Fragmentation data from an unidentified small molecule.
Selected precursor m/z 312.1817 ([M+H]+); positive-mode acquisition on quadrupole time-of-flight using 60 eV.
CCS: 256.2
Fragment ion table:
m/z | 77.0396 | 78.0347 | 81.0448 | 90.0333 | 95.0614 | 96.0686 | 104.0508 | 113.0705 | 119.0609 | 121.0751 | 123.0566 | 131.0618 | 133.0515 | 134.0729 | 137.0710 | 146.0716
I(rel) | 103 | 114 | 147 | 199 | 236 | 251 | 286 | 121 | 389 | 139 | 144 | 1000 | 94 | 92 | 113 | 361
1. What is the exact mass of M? 311.1746
2. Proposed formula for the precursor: C17H22N5O+
3. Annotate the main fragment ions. 146.0716 C8H8N3+, 131.0618 C8H7N2+, 119.0609 C7H7N2+, 104.0508 C7H6N+, 96.0686 C5H8N2+
4. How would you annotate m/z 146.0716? C8H8N3+
5. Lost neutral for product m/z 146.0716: C9H14N2O
6. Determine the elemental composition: C17H21N5O
7. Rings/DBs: 10
8. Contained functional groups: secondary amine; pyridine; imidazole
9. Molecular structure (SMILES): Cn1ccnc1C1OCCCC1NCc1cccc2nccn12
